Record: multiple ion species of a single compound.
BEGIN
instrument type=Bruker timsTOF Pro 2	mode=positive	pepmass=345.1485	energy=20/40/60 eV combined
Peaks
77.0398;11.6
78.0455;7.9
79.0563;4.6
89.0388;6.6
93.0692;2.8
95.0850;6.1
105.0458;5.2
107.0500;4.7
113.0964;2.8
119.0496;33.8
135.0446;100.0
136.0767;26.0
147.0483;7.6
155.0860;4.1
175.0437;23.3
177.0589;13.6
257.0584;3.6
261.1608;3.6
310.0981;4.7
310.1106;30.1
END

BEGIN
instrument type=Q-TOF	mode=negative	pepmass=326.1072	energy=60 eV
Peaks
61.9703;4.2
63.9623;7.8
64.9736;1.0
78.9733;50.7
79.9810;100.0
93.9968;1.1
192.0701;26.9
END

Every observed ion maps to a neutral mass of 327.1147 from 345.1485 as [M+NH4]+, 327.1145 from 326.1072 as [M-H]-.
Formula: C15H21NO5S
Fragments: from the [M-H]- precursor, 192.0701 C7H14NO3S-; 79.9810 H2NO2S-; 78.9733 HNO2S-; 63.9623 O2S-; 61.9703 NOS-
Smiles: C1(CCS(=O)(=O)NCc2cccc(C(=O)O)c2)CCOCC1
Name: 3-{[2-(oxan-4-yl)ethanesulfonamido]methyl}benzoic acid
